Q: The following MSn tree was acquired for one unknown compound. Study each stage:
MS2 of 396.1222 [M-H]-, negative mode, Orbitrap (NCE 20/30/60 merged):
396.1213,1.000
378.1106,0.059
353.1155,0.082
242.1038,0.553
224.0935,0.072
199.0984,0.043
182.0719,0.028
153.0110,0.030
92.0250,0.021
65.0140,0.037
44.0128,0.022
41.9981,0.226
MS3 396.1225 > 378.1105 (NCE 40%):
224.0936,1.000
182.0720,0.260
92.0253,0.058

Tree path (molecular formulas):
C20H19ClN5O2- -(H2O)-> C20H17ClN5O-
Candidate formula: C20H20ClN5O2. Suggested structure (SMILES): NC(=O)c1cnc(NCCc2ccc(O)c(Cl)c2)nc1NCc1ccccc1.
